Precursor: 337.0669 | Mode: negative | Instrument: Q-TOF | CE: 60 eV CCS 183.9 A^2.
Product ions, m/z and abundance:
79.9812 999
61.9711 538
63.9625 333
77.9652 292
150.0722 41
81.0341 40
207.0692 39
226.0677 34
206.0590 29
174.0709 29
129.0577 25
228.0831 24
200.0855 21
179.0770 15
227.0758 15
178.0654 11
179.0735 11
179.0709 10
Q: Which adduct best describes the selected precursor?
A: [M-H]-
Q: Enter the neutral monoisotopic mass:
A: 338.0737
Q: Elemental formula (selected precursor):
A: C15H14FN2O4S-
Q: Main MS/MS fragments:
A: 226.0677 C14H9FNO-; 150.0722 C9H9FN-; 81.0341 C5H5O-; 79.9812 H2NO2S-; 77.9652 NO2S-; 63.9625 O2S-; 61.9711 NOS-
Q: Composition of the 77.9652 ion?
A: NO2S-
Q: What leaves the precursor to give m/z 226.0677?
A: CH5NO3S
Q: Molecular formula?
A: C15H15FN2O4S
Q: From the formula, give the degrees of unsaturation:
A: 9
Q: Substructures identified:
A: amide, sulfonamide, benzene ring, furan, aryl fluoride
Q: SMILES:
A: Cc1oc(S(N)(=O)=O)cc1C(=O)Nc1ccc(C2CC2)c(F)c1
